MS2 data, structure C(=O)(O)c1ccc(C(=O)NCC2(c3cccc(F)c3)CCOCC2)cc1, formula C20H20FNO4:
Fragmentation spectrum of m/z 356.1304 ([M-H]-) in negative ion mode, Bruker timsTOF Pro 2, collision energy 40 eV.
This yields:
mz <- c(177.0678, 179.0872, 292.1319, 312.1442)
I <- c(23, 100, 45, 29)
Ion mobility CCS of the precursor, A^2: 216.1
